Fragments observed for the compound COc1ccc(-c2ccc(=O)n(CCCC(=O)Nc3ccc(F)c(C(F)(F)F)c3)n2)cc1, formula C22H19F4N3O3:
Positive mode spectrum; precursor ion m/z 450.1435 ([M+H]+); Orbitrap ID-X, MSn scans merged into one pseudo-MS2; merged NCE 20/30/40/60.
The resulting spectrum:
Mass & Rel. Int. \\
450.1425 & 37 \\
271.1078 & 953 \\
248.0692 & 94 \\
243.1127 & 999 \\
215.0815 & 348 \\
206.0222 & 30 \\
203.0813 & 153 \\
200.0579 & 103 \\
187.0865 & 93 \\
187.0750 & 60 \\
178.0274 & 70 \\
172.0630 & 121 \\
171.0552 & 37 \\
160.0755 & 39 \\
144.0680 & 73 \\
69.0333 & 31 \\
